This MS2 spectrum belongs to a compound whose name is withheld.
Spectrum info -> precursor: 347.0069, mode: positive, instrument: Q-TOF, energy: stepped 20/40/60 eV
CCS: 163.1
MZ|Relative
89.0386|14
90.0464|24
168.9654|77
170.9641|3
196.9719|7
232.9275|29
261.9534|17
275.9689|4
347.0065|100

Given [M+H]+, one obtains M = 347.0069 - 1.0073 = 345.9996 Da.
Allowing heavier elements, C12H15BrN2O3S fits at +2.7 ppm (RDBE 6).
Product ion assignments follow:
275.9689 C9H11BrNO2S+, loss of C3H5NO
261.9534 C8H9BrNO2S+, loss of C4H7NO
232.9275 C7H6BrO2S+, loss of C5H10N2O
168.9654 C7H6Br+, loss of C5H10N2O3S
90.0464 C7H6+, loss of C5H10BrN2O3S
89.0386 C7H5+, loss of C5H11BrN2O3S
Confirmed: CC(=O)NC1CN(S(=O)(=O)c2cccc(C)c2Br)C1 (C12H15BrN2O3S).
